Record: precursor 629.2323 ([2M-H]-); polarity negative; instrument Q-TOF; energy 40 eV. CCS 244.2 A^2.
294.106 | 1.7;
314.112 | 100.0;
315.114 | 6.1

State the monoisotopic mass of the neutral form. 315.1195. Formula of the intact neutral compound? C14H16F3N3O2. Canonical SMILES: O=C(NC1CN(C(=O)c2c[nH]c(C(F)(F)F)c2)C1)C1CCC1.
